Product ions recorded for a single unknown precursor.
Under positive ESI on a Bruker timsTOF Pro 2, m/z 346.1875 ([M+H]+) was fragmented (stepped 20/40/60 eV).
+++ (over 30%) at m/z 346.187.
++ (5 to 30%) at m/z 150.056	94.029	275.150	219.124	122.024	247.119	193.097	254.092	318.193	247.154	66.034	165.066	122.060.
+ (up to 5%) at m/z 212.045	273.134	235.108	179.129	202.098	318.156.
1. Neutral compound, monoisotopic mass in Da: 345.1801
2. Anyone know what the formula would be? C17H23N5O3
3. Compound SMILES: n1[nH]c(C2CN(C(=O)c3ccnc(OCC)c3)CCO2)nc1CCC
